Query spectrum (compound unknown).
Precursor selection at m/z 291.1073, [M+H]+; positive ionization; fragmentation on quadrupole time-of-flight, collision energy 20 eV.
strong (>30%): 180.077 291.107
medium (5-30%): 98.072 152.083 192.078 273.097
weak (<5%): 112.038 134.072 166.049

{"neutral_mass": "290.0991", "precursor_ion": "C11H14F3N4O2+", "fragments": "273.097 C11H12F3N4O+, 192.078 C9H10N3O2+, 180.077 C8H10N3O2+, 112.038 C3H5F3N+, 98.072 C4H8N3+", "neutral_losses": "H2O (water) to 273.097", "formula": "C11H13F3N4O2", "smiles": "Cc1cc(NC(=O)C2CC(=O)N(CC(F)(F)F)C2)[nH]n1"}
